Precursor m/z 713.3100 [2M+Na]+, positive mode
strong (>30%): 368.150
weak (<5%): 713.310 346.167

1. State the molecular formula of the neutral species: C17H20FN5O2
2. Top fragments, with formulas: 368.150 C17H20FN5NaO2+
3. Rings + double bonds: 10
4. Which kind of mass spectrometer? Bruker timsTOF Pro 2
5. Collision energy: 20 eV
6. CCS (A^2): 253.8
